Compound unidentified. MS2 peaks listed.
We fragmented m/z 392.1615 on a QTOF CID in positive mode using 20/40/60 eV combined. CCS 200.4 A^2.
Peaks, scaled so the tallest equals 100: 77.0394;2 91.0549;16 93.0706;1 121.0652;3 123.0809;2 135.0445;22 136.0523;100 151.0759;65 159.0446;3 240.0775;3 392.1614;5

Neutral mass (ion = [M+H]+): 392.1615 - 1.0073 = 391.1542 Da.
With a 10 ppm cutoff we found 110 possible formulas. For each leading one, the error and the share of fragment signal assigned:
C19H22FN3O5 -0.3 ppm, 100%
C15H21N9O2S +0.8 ppm, 100%
C20H26NO5P -1.6 ppm, 100%
C21H26ClNO4 -2.1 ppm, 100%
C22H21N3O4 +2.6 ppm, 100%
Parsimony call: C22H21N3O4 (+2.6 ppm, RDBE 14) beats C19H22FN3O5, which covers the fragments equally but needs more heteroatom kinds.
Assign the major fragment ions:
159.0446 C10H7O2+, loss of C12H15N3O2
151.0759 C9H11O2+, loss of C13H11N3O2
136.0523 C6H6N3O+, loss of C16H16O3
135.0445 C8H7O2+, loss of C14H15N3O2
91.0549 C7H7+, loss of C15H15N3O4; benzyl/tropylium
These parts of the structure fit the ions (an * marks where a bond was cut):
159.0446 *C(=O)C1=Cc2ccccc2OC1
151.0759 *Cc1cccc(OC)c1OC
135.0445 *c1cccc(OC)c1OC
Candidate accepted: COc1cccc(Cn2nccc2NC(=O)C2=Cc3ccccc3OC2)c1OC, C22H21N3O4.
